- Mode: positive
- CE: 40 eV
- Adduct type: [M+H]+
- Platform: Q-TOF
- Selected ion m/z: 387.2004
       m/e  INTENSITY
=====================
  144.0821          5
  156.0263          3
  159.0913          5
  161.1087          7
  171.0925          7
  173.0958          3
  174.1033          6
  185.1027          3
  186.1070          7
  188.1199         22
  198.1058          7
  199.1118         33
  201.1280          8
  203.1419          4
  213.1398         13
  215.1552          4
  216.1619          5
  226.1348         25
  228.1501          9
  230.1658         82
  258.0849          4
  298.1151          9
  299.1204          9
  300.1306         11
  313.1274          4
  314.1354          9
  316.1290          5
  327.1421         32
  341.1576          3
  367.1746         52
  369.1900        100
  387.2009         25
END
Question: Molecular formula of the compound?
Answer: C21H24F2N4O
Question: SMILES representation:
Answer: O=C(Nc1c(N2CCCC2)cccc1N1CCCC1)c1ccc(C(F)F)nc1
Question: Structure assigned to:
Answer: N-[2,6-bis(pyrrolidin-1-yl)phenyl]-6-(difluoromethyl)pyridine-3-carboxamide
